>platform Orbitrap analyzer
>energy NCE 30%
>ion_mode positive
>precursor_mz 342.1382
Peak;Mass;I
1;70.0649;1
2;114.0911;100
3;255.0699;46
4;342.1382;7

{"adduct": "[M+H]+", "formula": "C17H19N5OS", "smiles": "n12ncnc1nc(-c1ccccc1)cc2SCCN1CCOCC1"}
